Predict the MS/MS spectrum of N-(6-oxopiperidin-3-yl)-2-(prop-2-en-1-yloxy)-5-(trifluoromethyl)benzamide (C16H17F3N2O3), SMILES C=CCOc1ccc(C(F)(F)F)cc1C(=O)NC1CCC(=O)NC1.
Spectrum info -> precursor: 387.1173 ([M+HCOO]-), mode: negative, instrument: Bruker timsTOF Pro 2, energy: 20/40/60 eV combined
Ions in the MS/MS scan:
{"peakList": {"132.020": 61, "139.051": 44, "145.025": 36, "145.030": 54, "160.014": 55, "161.021": 308, "214.012": 175, "231.064": 86, "244.060": 108, "285.087": 54, "301.075": 91, "301.083": 205, "312.069": 66, "312.075": 93, "312.080": 46, "341.111": 999}}
